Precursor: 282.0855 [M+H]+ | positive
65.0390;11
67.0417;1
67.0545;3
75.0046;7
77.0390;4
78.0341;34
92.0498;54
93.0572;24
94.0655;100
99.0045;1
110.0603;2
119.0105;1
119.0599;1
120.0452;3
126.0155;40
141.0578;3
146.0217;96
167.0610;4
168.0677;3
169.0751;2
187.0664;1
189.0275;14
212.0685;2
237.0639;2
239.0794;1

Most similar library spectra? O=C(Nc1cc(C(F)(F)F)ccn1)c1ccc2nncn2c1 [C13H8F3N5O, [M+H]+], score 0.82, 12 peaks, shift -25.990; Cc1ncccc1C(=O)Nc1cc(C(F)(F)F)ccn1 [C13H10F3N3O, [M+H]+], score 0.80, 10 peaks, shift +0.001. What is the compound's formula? C13H10F3N3O. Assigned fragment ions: 189.0275 C7H4F3N2O+, 146.0217 C6H3F3N+, 126.0155 C6H2F2N+, 94.0655 C6H8N+, 93.0572 C6H7N+, 92.0498 C6H6N+, 78.0341 C5H4N+, 77.0390 C6H5+. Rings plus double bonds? 9. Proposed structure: n1cc(C(=O)Nc2cc(C(F)(F)F)ccn2)ccc1C. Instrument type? Bruker timsTOF Pro 2. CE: 60 eV. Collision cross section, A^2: 159.7.
